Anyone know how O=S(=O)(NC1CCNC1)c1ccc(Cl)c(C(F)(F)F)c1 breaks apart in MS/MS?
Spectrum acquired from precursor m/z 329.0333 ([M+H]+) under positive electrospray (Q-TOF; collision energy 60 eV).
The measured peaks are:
68.0496/0.41 [C4H6N+] 70.0653/0.65 [C4H8N+] 71.0602/0.03 [C3H7N2+] 83.0594/0.04 [C4H7N2+] 85.0761/0.09 [C4H9N2+] 128.9928/0.04 144.0158/0.05 144.0206/0.05 166.9500/0.12 178.9512/0.03 [C6H2ClF2S+] 178.9870/1.00 [C7H3ClF3+] 193.9586/0.06 221.9542/0.21 226.9526/0.06
Ion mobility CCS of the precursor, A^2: 170.7
